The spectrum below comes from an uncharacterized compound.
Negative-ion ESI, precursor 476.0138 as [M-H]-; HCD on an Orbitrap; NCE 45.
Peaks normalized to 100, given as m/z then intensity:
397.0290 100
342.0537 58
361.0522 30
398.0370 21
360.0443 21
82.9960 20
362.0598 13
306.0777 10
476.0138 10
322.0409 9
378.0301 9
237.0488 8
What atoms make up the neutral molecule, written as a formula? C20H14Cl2FN5O2S. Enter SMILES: c1(F)ccc(Nc2ncnc3ccc(-c4cnc(Cl)c(NS(C)(=O)=O)c4)cc23)cc1Cl.
